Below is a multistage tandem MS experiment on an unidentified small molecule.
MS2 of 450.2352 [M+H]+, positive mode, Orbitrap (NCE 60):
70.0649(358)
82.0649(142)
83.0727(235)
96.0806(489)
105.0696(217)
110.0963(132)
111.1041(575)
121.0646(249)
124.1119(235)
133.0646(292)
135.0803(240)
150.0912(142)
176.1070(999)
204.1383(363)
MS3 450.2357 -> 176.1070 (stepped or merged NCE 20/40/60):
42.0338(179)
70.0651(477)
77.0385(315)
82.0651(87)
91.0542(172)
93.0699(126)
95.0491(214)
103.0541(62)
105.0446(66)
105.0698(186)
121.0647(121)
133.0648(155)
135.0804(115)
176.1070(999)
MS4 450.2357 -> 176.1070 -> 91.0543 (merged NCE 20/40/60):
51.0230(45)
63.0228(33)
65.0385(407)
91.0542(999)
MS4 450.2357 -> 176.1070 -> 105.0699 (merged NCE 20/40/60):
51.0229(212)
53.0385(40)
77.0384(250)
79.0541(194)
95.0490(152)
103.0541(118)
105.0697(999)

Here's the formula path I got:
C24H31F3N3O2+ -(C13H17F3N2O)-> C11H14NO+ -(C4H7NO)-> C7H7+
C24H31F3N3O2+ -(C13H17F3N2O)-> C11H14NO+ -(C3H5NO)-> C8H9+
{"formula": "C24H30F3N3O2", "smiles": "FC(F)(F)c1ccc(OC2CCN(C3CCN(CCOc4ccccc4)CC3)CC2)nc1", "name": "1'-(2-phenoxyethyl)-4-{[5-(trifluoromethyl)pyridin-2-yl]oxy}-1,4'-bipiperidine"}
